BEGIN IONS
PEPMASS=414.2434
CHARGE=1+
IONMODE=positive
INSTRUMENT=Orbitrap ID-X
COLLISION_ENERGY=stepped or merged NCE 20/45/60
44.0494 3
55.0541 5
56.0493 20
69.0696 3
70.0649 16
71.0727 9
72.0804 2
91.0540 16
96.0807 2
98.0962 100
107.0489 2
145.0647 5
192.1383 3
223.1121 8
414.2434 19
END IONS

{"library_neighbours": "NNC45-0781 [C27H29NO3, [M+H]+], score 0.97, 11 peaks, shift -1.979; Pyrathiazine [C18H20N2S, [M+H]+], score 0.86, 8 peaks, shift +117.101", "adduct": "[M+H]+", "candidate_formulas": "C15H30F3N7O3 (-0.2 ppm), C18H40NO5PS (-0.9 ppm), C19H33FN5O2P (+1.3 ppm), C28H31NO2 (+1.6 ppm); 31 CHNOPSFCl formulas within 5 ppm", "formula": "C28H31NO2", "fragments": "98.0962 C6H12N+; 70.0649 C4H8N+; 56.0493 C3H6N+", "class": "Naphthalenes / Phenylnaphthalenes", "smiles": "Oc1ccc2c(c1)CCC(c1ccccc1)C2c1ccc(OCCN2CCCC2)cc1", "name": "Lasofoxifene"}
